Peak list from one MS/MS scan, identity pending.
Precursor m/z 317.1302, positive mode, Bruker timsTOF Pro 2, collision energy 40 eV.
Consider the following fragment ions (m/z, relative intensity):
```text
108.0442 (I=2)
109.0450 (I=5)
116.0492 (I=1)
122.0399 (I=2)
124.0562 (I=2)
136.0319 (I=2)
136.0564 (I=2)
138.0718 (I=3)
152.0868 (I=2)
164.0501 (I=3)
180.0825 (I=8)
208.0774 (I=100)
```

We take [M+H]+, so the intact neutral weighs 317.1302 - 1.0073 = 316.1229 Da.
Accurate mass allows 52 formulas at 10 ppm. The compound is C17H17FN2O3 (+1.9 ppm, 10 rings plus double bonds).
Key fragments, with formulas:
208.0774 C11H11FNO2+, loss of C6H7NO
180.0825 C10H11FNO+, loss of C7H7NO2
109.0450 C7H6F+, loss of C10H12N2O3; fluorobenzyl
Output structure O=C(Nc1ccccc1O)c1ccc(N2CCOCC2)c(F)c1, formula C17H17FN2O3.
